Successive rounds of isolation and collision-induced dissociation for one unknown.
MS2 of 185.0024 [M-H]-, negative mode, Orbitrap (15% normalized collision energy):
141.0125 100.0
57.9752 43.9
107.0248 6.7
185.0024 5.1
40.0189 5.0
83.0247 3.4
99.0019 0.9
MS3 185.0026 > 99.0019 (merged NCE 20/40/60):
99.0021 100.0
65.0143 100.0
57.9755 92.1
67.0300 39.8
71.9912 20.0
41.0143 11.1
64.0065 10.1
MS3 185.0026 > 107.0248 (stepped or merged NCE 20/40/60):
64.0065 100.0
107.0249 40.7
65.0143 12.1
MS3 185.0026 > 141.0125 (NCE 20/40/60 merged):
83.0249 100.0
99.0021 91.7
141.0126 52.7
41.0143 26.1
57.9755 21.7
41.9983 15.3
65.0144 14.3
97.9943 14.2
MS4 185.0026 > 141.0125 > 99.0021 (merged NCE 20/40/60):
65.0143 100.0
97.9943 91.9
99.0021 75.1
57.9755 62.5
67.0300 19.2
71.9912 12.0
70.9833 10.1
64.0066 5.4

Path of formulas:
C6H5N2O3S- -(C3H2O3)-> C3H3N2S-
C6H5N2O3S- -(CO2)-> C5H5N2OS- -(C2H2O)-> C3H3N2S-
Q: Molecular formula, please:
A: C6H6N2O3S
Q: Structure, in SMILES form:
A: CC(=O)Nc1nc(C(=O)O)cs1
